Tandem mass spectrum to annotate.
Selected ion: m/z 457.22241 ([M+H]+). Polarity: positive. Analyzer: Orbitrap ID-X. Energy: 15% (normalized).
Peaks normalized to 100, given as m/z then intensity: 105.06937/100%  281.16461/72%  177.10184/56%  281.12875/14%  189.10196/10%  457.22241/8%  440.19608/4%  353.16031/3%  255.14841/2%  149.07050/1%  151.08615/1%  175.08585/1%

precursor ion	C27H29N4O3+
formula	C27H28N4O3
groups	amide; lactam; urea; benzene ring
smiles	Cc1ccc(CNC(=O)c2cccc(CNC(=O)Nc3ccc4c(c3)CCC(=O)N4C)c2)cc1
